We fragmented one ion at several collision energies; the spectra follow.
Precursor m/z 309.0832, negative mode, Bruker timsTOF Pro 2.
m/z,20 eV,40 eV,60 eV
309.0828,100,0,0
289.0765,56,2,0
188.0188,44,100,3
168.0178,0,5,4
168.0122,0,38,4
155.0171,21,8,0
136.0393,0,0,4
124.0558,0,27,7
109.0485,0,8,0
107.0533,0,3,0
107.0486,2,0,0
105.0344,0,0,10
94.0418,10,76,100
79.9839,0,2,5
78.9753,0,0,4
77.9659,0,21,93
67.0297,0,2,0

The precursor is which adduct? [M-H]-. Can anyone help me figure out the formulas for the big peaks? 289.0765 C13H13N4O2S-; 188.0188 C7H7FNO2S-; 168.0122 C7H6NO2S-; 155.0171 C7H7O2S-; 77.9659 NO2S-. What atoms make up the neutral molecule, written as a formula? C13H15FN4O2S. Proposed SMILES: Cc1ccc(F)c(S(=O)(=O)NCCNc2ncccn2)c1.
